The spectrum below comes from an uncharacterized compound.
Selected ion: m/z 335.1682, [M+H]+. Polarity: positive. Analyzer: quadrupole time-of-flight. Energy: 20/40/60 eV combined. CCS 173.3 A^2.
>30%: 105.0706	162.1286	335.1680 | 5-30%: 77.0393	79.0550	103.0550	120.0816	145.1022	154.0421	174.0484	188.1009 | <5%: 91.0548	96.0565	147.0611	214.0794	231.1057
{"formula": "C17H20F2N4O", "smiles": "C=CCN(CCc1ccccc1)C(=O)Nc1ccn(CC(F)F)n1"}
